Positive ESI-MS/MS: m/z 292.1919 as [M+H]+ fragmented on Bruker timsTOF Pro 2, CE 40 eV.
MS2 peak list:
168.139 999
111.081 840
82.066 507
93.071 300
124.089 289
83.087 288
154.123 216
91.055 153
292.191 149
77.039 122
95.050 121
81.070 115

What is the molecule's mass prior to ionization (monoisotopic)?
291.1834
Formula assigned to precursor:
C17H26NO3+
To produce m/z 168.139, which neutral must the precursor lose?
C7H8O2
Diagnostic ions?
77.039 = phenyl
Which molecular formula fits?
C17H25NO3
Degrees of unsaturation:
6
Enter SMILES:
C1CC2(CCCOC2)CN1CCOc1ccccc1OC
